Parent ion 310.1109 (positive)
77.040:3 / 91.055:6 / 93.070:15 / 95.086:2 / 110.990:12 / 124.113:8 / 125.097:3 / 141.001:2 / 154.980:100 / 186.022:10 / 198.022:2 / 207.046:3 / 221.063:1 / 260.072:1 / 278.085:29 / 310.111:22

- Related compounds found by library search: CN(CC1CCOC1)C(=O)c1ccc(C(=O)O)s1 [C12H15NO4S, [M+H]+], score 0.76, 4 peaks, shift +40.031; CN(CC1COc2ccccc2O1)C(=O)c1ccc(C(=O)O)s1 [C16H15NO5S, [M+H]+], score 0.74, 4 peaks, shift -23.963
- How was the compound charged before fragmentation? [M+H]+
- Uncharged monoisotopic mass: 309.1035
- Possible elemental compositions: C15H19NO4S (+0.5 ppm), C7H19Cl2F2N7 (-3.5 ppm), C17H21Cl2N (-4.8 ppm), C9H19ClF3N3O3 (-10.0 ppm); 42 CHNOPSFCl formulas within 10 ppm
- What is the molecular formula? C15H19NO4S
- SMILES: COC1CC(N(C)C(=O)c2ccc(C(=O)O)s2)C12CCC2
- Instrument: Bruker timsTOF Pro 2
- Which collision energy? 20 eV
- Collision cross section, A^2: 171.1
